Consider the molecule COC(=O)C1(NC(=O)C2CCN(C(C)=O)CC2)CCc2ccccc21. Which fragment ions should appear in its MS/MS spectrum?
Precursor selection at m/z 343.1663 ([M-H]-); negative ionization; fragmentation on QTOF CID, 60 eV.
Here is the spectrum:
{"mz_array": [108.044, 110.059, 114.050, 115.055, 128.049, 129.055, 130.066, 140.049, 156.043, 158.060, 166.065, 181.089, 193.079, 194.094, 196.113, 196.119, 198.125, 239.120, 241.134], "intensity_array": [10, 12, 6, 36, 29, 15, 100, 16, 12, 12, 39, 6, 7, 4, 12, 10, 5, 6, 97], "ion": ["C6H6NO-", "C6H8NO-", "", "C9H7-", "C9H6N-", "", "C9H8N-", "C10H6N-", "C10H6NO-", "C10H8NO-", "C12H8N-", "", "", "C11H14O3-", "C14H14N-", "C10H16N2O2-", "", "", "C15H17N2O-"]}
